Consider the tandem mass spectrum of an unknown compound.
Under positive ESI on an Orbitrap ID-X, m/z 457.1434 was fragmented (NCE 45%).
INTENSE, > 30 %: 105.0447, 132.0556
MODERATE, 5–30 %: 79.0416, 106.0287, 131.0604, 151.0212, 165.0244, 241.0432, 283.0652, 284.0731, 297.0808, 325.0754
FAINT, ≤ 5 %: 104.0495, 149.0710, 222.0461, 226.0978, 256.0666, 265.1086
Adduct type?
[M+H]+
Looking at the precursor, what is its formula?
C24H21N6O2S+
Q: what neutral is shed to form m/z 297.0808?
C9H8N2O
So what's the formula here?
C24H20N6O2S
Moieties:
methoxy, thioether, benzene ring, pyridine
Structure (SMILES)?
COc1ccc(-n2c(SCc3nc(-c4ccc(C)cc4)no3)nnc2-c2ccncc2)cc1
Name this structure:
JW74
